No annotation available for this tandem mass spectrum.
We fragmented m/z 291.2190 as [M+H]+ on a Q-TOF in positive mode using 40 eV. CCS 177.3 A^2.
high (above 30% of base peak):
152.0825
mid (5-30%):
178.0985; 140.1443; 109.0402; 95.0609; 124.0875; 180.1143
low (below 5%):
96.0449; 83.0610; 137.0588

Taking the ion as [M+H]+, the neutral mass is 291.2190 - 1.0073 = 290.2117 Da.
Searched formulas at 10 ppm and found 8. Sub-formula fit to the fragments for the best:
C13H27FN4O2 -0.3 ppm, 9%
C14H31N2O2P -2.0 ppm, 9%
C16H26N4O +3.7 ppm, 100%
C13H30N4OS -8.0 ppm, 9%
C9H23FN10 +9.0 ppm, 16%
Flag: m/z 152.0825 has no C9H23FN10-derived formula; C16H26N4O gives C7H10N3O+.
Given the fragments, C16H26N4O is the most plausible formula (+3.7 ppm; RDBE 6).
Can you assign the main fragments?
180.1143 C9H14N3O+, loss of C7H13N
178.0985 C9H12N3O+, loss of C7H15N
152.0825 C7H10N3O+, loss of C9H17N
140.1443 C9H18N+, loss of C7H9N3O
124.0875 C6H10N3+, loss of C10H17NO
109.0402 C5H5N2O+, loss of C11H22N2
95.0609 C5H7N2+, loss of C11H20N2O
Product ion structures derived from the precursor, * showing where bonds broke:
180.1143 *CCN(CC*)c1nccc(OC)n1
178.0985 *CCN(CC*)c1nccc(OC)n1
109.0402 *c1nccc(OC)n1
95.0609 *CN1CCN(*)CC1
The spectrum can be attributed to 2-[4-(2-cyclopentylethyl)piperazin-1-yl]-4-methoxypyrimidine, C16H26N4O, COc1ccnc(N2CCN(CCC3CCCC3)CC2)n1.
